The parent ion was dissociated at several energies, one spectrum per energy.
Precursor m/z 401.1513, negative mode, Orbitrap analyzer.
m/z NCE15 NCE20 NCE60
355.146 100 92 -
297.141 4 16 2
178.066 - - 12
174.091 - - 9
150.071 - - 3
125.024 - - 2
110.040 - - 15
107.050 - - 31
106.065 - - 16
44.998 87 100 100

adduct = [M+HCOO]-
fragments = 355.146 C20H20FN2O3-, 297.141 C18H18FN2O-, 110.040 C6H5FN-, 107.050 C7H7O-, 106.065 C7H8N-
formula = C20H21FN2O3
smiles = Cc1ccc(OCC(=O)NCC2CC(=O)N(c3ccc(F)cc3)C2)cc1
